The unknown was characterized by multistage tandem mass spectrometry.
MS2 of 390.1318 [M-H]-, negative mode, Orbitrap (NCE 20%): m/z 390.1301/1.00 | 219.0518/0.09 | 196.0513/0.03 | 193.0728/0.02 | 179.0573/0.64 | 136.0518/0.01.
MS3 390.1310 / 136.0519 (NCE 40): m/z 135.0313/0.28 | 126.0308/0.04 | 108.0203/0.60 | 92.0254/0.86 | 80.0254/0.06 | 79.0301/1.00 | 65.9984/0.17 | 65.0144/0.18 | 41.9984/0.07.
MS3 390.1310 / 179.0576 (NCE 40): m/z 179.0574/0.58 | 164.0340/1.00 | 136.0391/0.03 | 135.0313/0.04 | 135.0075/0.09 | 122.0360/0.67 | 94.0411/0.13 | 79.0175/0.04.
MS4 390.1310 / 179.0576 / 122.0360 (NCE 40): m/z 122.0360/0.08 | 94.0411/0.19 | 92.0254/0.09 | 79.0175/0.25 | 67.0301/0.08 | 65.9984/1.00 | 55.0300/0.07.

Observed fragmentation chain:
C19H16N7O3-, minus C13H10N4O2 gives C6H6N3O-
C19H16N7O3-, minus C12H9N3O gives C7H7N4O2-, minus C2H3NO gives C5H4N3O-
formula: C19H17N7O3
smiles: Cn1c(=O)c2c(ncn2CC(=O)Nc2ccc(-c3ccccc3)nn2)n(C)c1=O
